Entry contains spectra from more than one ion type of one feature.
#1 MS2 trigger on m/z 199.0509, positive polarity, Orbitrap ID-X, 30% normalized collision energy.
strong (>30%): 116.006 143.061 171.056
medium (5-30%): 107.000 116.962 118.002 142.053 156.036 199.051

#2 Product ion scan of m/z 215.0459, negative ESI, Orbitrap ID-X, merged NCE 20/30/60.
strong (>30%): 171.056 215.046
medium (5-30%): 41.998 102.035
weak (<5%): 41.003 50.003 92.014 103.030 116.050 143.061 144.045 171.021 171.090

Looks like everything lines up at 216.0542 from 199.0509 as [M+H-H2O]+, 216.0532 from 215.0459 as [M-H]- neutral.
formula: C11H8N2O3
fragments: from the [M+H-H2O]+ precursor, 171.056 C10H7N2O+, 143.061 C9H7N2+, 142.053 C9H6N2+
smiles: c1ccc(-c2ccc(C(=O)O)c(=O)[nH]2)cn1
